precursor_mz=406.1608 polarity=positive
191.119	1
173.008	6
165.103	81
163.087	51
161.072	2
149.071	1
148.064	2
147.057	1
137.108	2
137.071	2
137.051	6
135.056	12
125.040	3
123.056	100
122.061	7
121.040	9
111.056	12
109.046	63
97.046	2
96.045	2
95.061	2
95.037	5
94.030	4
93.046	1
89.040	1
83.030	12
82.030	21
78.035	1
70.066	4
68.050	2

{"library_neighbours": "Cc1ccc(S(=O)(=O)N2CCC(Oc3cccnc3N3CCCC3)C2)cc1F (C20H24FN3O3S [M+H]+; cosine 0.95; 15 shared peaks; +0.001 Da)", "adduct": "[M+H]+", "neutral_mass": "405.1522", "formula": "C20H24FN3O3S", "diagnostic_ions": "109.046 = fluorobenzyl; 70.066 = pyrrolinium (proline/pyrrolidine immonium)", "rdbe": "10", "smiles": "O=S(=O)(c1cc(C)ccc1F)N1CCC(Oc2cccnc2N2CCCC2)C1", "instrument": "Bruker timsTOF Pro 2", "collision_energy": "60 eV", "ccs": "190.3"}
